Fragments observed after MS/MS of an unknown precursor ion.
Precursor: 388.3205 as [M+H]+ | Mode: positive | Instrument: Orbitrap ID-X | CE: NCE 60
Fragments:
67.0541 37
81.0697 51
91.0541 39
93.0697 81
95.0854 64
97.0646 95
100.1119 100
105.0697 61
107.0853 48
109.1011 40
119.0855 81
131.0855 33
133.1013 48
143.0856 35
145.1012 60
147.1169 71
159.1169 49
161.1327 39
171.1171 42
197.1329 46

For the [M+H]+ case the neutral comes to 388.3205 - 1.0073 = 387.3132 Da.
5 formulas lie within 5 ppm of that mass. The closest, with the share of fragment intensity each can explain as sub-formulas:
C25H41NO2 -1.3 ppm, 96%
C18H38FN7O +2.7 ppm, 46%
C18H41N7S -3.1 ppm, 37%
Fragments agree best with C25H41NO2, which has 6 rings plus double bonds and a -1.3 ppm error.
How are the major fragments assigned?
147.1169 C11H15+, loss of C14H27NO2
145.1012 C11H13+, loss of C14H29NO2
119.0855 C9H11+, loss of C16H31NO2
105.0697 C8H9+, loss of C17H33NO2
100.1119 C6H14N+, loss of C19H28O2
97.0646 C6H9O+, loss of C19H33NO
95.0854 C7H11+, loss of C18H31NO2
93.0697 C7H9+, loss of C18H33NO2
81.0697 C6H9+, loss of C19H33NO2
Fragment-to-structure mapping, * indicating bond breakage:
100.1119 *CCN(CC)CC
97.0646 *C1CCC(=O)C1(*)C
So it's CCN(CC)CCOC1CCC2(C)C(=CCC3C4CCC(=O)C4(C)CCC32)C1, which fits C25H41NO2.
